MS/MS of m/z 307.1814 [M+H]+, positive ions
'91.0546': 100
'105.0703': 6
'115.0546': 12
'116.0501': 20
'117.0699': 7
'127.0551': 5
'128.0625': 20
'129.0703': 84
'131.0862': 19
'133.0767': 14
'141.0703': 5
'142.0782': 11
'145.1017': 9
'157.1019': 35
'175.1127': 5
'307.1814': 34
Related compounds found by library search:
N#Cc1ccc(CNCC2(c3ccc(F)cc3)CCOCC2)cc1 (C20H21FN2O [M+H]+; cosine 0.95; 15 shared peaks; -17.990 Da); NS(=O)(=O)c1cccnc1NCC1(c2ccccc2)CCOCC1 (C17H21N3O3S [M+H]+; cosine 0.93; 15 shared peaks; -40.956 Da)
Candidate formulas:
C20H22N2O (+3.0 ppm), C10H23FN8S (-3.0 ppm), C12H23F5N2O (+3.5 ppm), C14H24F2N2O3 (-4.5 ppm); 17 CHNOPSFCl formulas within 10 ppm
Formula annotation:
C20H22N2O
In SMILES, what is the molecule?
N#Cc1ccc(CNCC2(c3ccccc3)CCOCC2)cc1
Common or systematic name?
4-({[(4-phenyloxan-4-yl)methyl]amino}methyl)benzonitrile
Which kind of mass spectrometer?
Bruker timsTOF Pro 2
Collision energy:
20/40/60 eV combined
CCS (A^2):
180.3
